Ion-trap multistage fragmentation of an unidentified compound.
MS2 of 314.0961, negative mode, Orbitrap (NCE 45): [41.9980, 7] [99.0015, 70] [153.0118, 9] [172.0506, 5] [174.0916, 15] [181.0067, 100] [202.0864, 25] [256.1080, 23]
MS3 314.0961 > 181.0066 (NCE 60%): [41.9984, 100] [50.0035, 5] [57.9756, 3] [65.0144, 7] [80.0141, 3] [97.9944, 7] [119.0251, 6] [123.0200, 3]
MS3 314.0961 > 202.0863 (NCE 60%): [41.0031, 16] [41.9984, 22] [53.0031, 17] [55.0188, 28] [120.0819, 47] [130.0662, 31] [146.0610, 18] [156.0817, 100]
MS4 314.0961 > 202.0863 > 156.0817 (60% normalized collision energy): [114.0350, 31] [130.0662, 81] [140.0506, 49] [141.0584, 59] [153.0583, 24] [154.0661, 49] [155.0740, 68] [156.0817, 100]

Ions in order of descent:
C16H16N3O2S- -(C9H11N)-> C7H5N2O2S-
C16H16N3O2S- -(C4H4N2S)-> C12H12NO2- -(CH2O2)-> C11H10N-
Which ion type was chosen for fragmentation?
[M-H]-
What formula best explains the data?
C16H17N3O2S
Molecular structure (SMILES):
Cc1ccc(N2CC(C(=O)Nc3nccs3)CC2=O)c(C)c1
Structure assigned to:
1-(2,4-dimethylphenyl)-5-oxo-N-(1,3-thiazol-2-yl)pyrrolidine-3-carboxamide
